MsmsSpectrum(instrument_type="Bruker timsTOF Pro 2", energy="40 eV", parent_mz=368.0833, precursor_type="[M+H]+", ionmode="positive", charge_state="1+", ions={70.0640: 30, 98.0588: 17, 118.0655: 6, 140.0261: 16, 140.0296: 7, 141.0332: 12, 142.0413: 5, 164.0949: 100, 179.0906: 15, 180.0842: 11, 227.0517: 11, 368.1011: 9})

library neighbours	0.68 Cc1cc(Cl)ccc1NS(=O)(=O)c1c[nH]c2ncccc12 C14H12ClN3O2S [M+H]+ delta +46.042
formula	C16H18ClN3O3S
precursor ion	C16H19ClN3O3S+
fragments	142.0413 C7H9ClN+; 140.0261 C7H7ClN+; 98.0588 C5H8NO+; 70.0640 C4H8N+
diagnostic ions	70.0640 = pyrrolinium (proline/pyrrolidine immonium)
smiles	Cc1ccc(NS(=O)(=O)c2c[nH]c(C(=O)N3CCCC3)c2)cc1Cl
name	N-(3-chloro-4-methylphenyl)-5-(pyrrolidine-1-carbonyl)-1H-pyrrole-3-sulfonamide
